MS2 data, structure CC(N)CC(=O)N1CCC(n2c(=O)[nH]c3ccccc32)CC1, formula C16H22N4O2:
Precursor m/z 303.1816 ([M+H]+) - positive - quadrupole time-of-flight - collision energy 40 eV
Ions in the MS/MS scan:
84.0813:68 126.0922:25 135.0567:25 173.0720:43 201.1035:28 218.1300:100 244.1086:22 260.1400:16
CCS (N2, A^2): 169.8
